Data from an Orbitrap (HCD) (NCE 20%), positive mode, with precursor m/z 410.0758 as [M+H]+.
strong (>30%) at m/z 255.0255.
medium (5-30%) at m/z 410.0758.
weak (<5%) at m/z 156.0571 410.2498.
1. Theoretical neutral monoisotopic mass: 409.0685
2. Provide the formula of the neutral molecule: C18H20ClN3O2S2
3. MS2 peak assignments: 255.0255 C10H11N2O2S2+
4. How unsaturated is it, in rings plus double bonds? 10
5. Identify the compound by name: N-[2-(4-CHLOROPHENYL)ETHYL]-2,5-DIMETHYL-4-(3-METHYL-1H-PYRAZOL-5-YL)THIOPHENE-3-SULFONAMIDE
6. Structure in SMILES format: Cc1cc(-c2c(C)sc(C)c2S(=O)(=O)NCCc2ccc(Cl)cc2)n[nH]1
